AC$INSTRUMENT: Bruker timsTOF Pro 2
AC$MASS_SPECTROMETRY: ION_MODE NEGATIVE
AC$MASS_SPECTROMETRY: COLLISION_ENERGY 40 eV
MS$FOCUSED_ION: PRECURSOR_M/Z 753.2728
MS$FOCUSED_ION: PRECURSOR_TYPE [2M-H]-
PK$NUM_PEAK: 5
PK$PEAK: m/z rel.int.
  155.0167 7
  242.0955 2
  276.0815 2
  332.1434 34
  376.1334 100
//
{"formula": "C18H23N3O4S", "smiles": "Cc1ccc(S(=O)(=O)Nc2cnn(CC(C)C)c2C2CC2)cc1C(=O)O"}
